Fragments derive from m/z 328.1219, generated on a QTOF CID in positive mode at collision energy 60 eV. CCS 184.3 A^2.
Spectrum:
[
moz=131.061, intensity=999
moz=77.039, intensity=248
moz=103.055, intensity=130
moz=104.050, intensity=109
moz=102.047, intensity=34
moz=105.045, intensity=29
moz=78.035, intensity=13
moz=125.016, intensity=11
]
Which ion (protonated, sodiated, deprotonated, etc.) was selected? [M+H]+
Which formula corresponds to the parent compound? C18H18ClN3O
Q: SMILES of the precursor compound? Clc1cccc(C2CN(Cc3ccc4cn[nH]c4c3)CCO2)c1
